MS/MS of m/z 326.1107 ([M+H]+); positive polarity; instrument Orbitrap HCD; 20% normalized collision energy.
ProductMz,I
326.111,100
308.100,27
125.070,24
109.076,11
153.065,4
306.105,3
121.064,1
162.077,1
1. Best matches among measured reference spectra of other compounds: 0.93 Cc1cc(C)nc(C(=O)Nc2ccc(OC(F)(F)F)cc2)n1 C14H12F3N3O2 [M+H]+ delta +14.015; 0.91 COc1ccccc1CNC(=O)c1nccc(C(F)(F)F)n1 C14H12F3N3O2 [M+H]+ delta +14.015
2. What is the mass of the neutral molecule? 325.1038
3. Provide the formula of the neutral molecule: C15H14F3N3O2
4. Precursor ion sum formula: C15H15F3N3O2+
5. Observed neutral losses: H2O (water) to 308.100
6. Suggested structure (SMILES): COc1ccc(C(F)(F)F)cc1NC(=O)c1nc(C)cc(C)n1
